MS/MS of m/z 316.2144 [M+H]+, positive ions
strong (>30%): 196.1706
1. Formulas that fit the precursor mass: C14H26FN5O2 (+0.2 ppm), C15H30N3O2P (-1.4 ppm), C16H30ClN3O (-2.0 ppm), C17H25N5O (+3.8 ppm), C17H33NS2 (+5.3 ppm); 10 CHNOPSFCl formulas within 10 ppm
2. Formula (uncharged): C17H25N5O
3. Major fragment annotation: 196.1706 C12H22NO+
4. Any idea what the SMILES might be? C(CC1CCCC1)N1CC(OC)CC1c1nnc2cnccn12
5. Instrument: Bruker timsTOF Pro 2
6. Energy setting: 20 eV
7. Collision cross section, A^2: 180.0
